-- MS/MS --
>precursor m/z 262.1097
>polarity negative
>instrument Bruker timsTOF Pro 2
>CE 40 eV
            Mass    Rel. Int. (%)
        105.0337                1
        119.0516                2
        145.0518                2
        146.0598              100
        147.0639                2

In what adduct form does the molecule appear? [M-H]-. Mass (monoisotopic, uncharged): 263.1171. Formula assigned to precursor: C15H12N5-. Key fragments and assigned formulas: 146.0598 C7H6N4-. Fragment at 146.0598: C7H6N4-. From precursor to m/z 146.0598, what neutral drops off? C8H6N. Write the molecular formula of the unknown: C15H13N5. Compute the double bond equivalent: 12. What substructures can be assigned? nitrile, benzene ring, pyridine, pyrazole. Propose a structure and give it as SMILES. Cc1n[nH]c2ncc(NCc3ccc(C#N)cc3)cc12.
